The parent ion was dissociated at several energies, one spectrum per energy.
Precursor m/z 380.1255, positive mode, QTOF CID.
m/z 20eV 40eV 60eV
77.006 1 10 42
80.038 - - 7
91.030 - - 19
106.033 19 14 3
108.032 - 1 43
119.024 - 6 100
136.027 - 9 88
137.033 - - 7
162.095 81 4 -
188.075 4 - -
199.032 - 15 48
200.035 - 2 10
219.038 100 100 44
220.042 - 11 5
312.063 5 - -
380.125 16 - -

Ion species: [M+H]+. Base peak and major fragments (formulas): 162.095 C7H16NOS+, 119.024 C6H3N2O+, 108.032 C5H4N2O+, 106.033 C3H8NOS+, 77.006 C2H5OS+. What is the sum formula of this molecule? C15H20F3N3O3S. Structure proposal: CC1(C)CCN(C(=O)Nc2ccc(OCC(F)(F)F)nc2)CCS1=O. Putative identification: 7,7-dimethyl-1-oxo-N-[6-(2,2,2-trifluoroethoxy)pyridin-3-yl]-1lambda4,4-thiazepane-4-carboxamide.
